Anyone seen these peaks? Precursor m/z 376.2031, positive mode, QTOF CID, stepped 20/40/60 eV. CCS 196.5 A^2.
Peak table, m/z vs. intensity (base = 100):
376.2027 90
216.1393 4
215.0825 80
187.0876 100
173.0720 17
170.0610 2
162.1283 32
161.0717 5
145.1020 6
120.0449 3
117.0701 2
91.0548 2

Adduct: [M+H]+
Precursor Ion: C23H26N3O2+
Fragments: 215.0825 C12H11N2O2+, 187.0876 C11H11N2O+, 173.0720 C10H9N2O+, 162.1283 C11H16N+, 145.1020 C11H13+
Formula: C23H25N3O2
Rdbe: 13
Smiles: c1cccc2c1CC(CC)N(C(=O)CCCc1nc3ccccc3c(=O)[nH]1)C2
